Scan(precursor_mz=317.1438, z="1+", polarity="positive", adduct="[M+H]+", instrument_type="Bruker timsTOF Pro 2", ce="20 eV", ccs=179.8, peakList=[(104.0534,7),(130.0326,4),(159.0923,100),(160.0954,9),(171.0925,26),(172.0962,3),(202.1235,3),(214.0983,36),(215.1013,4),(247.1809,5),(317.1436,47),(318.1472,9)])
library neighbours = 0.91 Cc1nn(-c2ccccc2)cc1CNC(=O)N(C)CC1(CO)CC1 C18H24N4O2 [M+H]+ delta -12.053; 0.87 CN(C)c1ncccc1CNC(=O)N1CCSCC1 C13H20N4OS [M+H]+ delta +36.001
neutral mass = 316.1358
formula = C16H20N4OS
groups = urea; thioether; benzene ring; pyrazole
smiles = c1(-c2nn(C)cc2CNC(=O)N2CCSCC2)ccccc1
